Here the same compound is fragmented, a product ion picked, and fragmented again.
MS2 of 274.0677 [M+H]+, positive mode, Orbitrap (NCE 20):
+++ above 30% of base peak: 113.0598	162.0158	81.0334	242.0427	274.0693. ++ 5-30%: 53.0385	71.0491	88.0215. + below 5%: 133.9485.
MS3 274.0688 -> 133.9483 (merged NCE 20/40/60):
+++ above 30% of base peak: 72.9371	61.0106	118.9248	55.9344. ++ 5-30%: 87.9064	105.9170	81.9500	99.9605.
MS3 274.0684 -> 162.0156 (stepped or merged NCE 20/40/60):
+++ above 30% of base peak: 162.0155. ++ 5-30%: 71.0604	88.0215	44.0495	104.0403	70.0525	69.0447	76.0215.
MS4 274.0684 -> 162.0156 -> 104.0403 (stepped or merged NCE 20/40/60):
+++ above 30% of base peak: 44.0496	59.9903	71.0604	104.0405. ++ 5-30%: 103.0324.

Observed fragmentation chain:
C10H16N3O2S2+ -(C6H8O2)-> C4H8N3S2+
{"formula": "C10H15N3O2S2", "smiles": "COC(=O)C(Sc1nnc(N(C)C)s1)C1CC1"}
